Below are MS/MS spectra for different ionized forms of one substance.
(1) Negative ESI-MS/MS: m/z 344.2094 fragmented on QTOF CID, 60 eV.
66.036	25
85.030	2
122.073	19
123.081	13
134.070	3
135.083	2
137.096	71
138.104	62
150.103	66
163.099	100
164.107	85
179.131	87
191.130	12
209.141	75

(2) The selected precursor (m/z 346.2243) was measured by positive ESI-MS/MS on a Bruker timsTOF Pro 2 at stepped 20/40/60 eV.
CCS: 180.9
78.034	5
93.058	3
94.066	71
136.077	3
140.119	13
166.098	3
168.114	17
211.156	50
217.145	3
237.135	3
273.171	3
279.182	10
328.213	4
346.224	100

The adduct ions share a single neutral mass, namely 345.2167 from 344.2094 as [M-H]-, 345.2170 from 346.2243 as [M+H]+.
Formula	C18H27N5O2
Fragments	from the [M+H]+ precursor, 279.182 C14H23N4O2+, 211.156 C10H19N4O+, 168.114 C8H14N3O+, 140.119 C7H14N3+, 94.066 C6H8N+
Smiles	CC(CC(=O)N1CCOC(c2nc(C(C)(C)C)n[nH]2)C1)n1cccc1
